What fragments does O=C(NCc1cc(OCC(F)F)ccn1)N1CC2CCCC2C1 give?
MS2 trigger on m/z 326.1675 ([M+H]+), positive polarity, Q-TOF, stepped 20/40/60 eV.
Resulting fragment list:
  215.0636;100 <C9H9F2N2O2+>
  172.0577;55 <C8H8F2NO+>
  112.1127;28 <C7H14N+>
  108.0449;10 <C6H6NO+>
  326.1682;9 <C16H22F2N3O2+>
  95.0861;5 <C7H11+>
  190.0682;3
CCS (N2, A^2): 180.9
